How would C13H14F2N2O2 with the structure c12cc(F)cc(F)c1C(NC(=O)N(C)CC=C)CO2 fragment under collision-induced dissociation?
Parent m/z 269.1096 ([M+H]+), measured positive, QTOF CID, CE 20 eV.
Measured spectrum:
over 30%	72.0816,115.0868,155.0317
5 to 30%	98.0603
up to 5%	94.0651
Ion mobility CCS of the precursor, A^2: 153.6
